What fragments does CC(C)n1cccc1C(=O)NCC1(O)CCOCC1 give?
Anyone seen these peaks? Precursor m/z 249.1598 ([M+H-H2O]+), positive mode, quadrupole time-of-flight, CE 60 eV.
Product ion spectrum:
#mz|intensity|annotation
66.0341|228|C4H4N+
68.0496|51|C4H6N+
80.0492|23|C5H6N+
94.0291|999|C5H4NO+
CCS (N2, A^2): 156.7
